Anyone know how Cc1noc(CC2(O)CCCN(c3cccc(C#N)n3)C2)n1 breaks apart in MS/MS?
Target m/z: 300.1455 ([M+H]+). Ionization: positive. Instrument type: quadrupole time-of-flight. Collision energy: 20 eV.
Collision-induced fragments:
Minor (<5%): m/z 122.061,163.087,172.088,186.103,202.098
Moderate (5-30%): m/z 132.057,151.087,213.114,224.083,241.110,254.141,300.147
Major (>30%): m/z 198.103,282.136
